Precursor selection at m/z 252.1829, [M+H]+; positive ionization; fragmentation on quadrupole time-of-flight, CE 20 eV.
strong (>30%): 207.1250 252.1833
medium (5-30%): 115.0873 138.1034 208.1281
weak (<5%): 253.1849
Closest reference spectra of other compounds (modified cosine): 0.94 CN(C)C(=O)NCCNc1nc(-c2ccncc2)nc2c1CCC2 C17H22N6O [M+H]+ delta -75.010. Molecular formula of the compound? C12H21N5O. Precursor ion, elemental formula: C12H22N5O+. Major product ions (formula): 207.1250 C10H15N4O+, 138.1034 C7H12N3+, 115.0873 C5H11N2O+. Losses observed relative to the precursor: C2H7N (dimethylamine or ethylamine) to 207.1250. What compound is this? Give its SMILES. N(CCNC(=O)N(C)C)c1ccnc(C(C)C)n1.
